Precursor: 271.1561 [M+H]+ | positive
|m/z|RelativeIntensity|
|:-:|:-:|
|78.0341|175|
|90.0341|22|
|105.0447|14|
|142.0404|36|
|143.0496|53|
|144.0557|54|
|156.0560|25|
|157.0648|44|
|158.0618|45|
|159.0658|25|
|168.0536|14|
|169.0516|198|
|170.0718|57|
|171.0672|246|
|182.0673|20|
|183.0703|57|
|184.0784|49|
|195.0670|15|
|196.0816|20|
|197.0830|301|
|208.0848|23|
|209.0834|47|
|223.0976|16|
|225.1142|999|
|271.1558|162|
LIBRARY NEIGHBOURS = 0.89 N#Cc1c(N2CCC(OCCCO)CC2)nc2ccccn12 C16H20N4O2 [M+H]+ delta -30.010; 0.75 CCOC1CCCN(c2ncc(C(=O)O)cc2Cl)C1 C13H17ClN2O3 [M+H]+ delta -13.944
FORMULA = C15H18N4O
SMILES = CCOC1CCCN(c2nc3ccccn3c2C#N)C1
INSTRUMENT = Bruker timsTOF Pro 2
COLLISION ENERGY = 20/40/60 eV combined
CCS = 161.2
